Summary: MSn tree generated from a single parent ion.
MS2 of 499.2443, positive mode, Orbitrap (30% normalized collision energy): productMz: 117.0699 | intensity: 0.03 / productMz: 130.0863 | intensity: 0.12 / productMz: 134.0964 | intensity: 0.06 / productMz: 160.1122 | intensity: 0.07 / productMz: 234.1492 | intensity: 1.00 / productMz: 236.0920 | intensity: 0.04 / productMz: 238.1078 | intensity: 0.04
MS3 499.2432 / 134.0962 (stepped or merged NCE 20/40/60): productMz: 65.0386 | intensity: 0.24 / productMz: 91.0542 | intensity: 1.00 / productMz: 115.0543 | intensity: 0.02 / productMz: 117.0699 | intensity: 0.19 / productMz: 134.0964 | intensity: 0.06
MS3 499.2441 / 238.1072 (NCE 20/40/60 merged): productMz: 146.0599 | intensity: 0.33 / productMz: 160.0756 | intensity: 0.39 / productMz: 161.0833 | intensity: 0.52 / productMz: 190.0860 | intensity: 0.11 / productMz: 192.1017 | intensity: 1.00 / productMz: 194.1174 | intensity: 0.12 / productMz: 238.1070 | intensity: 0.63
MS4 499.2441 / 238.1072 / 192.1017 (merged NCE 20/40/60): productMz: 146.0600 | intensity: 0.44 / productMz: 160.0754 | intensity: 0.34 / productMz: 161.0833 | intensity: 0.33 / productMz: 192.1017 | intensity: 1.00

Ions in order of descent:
C27H35N2O7+, minus C18H23NO7 gives C9H12N+
C27H35N2O7+, minus C15H19NO3 gives C12H16NO4+, minus CH2O2 gives C11H14NO2+
Which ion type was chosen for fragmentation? [M+H]+
Neutral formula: C27H34N2O7
2D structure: C1c2cc(OC)c(OC)cc2CC(C(=O)O)N1C(=O)C(C)NC(CCc1ccccc1)C(=O)OCC
Substance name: Moexipril
